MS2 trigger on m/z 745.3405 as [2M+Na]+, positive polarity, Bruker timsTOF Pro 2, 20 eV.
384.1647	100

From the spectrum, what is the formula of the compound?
C17H23N5O4
Peak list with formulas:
384.1647 C17H23N5NaO4+
